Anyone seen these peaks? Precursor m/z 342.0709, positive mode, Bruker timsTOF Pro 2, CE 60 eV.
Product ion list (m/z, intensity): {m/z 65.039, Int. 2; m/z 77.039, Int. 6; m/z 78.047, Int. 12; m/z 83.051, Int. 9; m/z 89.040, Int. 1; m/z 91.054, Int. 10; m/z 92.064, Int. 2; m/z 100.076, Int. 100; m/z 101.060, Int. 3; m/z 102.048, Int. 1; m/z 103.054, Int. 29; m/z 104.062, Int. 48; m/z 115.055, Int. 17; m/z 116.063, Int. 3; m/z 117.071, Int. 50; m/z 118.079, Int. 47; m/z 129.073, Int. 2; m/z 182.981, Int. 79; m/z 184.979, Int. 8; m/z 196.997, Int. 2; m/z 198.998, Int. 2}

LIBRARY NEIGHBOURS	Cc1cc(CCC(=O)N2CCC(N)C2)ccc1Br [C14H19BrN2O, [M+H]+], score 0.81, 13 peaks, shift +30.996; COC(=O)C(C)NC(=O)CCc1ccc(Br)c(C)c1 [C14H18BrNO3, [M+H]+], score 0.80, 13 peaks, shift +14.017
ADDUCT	[M+H]+
FORMULA	C15H20BrNO3
FRAGMENTS	182.981 C8H8Br+; 118.079 C9H10+; 117.071 C9H9+; 115.055 C9H7+; 104.062 C8H8+; 103.054 C8H7+; 100.076 C5H10NO+; 91.054 C7H7+
DIAGNOSTIC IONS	91.054 = benzyl/tropylium; 77.039 = phenyl
SMILES	Cc1cc(CCC(=O)NC(C)CCC(=O)O)ccc1Br
